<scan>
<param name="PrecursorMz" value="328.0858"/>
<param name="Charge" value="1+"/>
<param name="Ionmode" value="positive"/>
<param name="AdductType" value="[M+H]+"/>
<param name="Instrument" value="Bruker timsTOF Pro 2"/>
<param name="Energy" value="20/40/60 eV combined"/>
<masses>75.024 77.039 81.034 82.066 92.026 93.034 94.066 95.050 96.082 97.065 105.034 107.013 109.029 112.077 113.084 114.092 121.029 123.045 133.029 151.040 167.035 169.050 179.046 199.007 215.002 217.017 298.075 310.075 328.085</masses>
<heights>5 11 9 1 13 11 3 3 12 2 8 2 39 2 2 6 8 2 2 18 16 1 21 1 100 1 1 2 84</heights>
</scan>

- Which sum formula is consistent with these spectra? C14H17NO6S
- Can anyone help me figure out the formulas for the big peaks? 215.002 C8H7O5S+; 151.040 C8H7O3+; 96.082 C6H10N+; 93.034 C6H5O+; 92.026 C6H4O+
- Structure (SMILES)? O=C(O)COc1ccc(S(=O)(=O)N2CCC23CCOC3)cc1
